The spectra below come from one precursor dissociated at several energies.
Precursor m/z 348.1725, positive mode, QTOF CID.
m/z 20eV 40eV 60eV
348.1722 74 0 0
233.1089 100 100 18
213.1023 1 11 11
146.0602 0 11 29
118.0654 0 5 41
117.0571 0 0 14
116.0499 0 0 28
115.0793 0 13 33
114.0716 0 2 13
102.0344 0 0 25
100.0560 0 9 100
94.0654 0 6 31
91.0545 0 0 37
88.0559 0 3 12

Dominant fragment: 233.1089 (C13H14FN2O+) at low energy, 100.0560 (C5H7FN+) at high energy.
ADDUCT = [M+H]+
FRAGMENTS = 233.1089 C13H14FN2O+; 213.1023 C13H13N2O+; 146.0602 C9H8NO+; 118.0654 C8H8N+; 117.0571 C8H7N+; 116.0499 C8H6N+; 115.0793 C6H10FN+; 114.0716 C6H9FN+
FORMULA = C18H22FN3O3
SMILES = N#Cc1cccc(OCCN2CC(F)CC2C(=O)N2CCOCC2)c1
